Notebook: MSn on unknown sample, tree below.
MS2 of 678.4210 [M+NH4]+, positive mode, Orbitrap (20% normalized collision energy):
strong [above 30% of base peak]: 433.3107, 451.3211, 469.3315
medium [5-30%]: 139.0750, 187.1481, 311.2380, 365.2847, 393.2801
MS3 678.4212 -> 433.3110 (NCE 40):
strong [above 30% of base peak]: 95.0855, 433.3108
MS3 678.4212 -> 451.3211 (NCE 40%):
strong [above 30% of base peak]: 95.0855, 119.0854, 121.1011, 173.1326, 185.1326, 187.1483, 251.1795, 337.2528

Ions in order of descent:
C37H60NO10+ -(C7H19NO8)-> C30H41O2+
C37H60NO10+ -(C7H17NO7)-> C30H43O3+
FORMULA: C37H56O10
CLASS: Steroids and steroid derivatives / Cycloartanols and derivatives
SMILES: CC(=O)OC1CC23CC24CCC(OC2OCC(O)C(O)C2O)C(C)(C)C4CCC3C2(C)CC3OC4(CC(C)C3C12C)OCC1(C)OC14
